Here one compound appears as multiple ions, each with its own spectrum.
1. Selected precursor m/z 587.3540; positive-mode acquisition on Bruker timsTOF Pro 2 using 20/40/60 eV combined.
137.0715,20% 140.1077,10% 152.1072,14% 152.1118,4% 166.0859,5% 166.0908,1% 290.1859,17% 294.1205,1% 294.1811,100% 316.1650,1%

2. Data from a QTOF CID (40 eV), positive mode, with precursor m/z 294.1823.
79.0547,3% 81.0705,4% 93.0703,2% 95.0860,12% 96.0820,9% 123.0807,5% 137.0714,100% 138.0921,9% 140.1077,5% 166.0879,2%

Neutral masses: 293.1734 from 587.3540 as [2M+H]+, 293.1750 from 294.1823 as [M+H]+.
- Which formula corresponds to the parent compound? C15H23N3O3
- MS2 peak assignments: from the [M+H]+ precursor, 138.0921 C8H12NO+; 137.0714 C7H9N2O+; 123.0807 C8H11O+; 96.0820 C6H10N+; 95.0860 C7H11+
- Assigned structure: Cc1nn(C)c(C)c1C(=O)N1CCCC(CCC(=O)O)C1
- Record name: 3-[1-(1,3,5-trimethyl-1H-pyrazole-4-carbonyl)piperidin-3-yl]propanoic acid
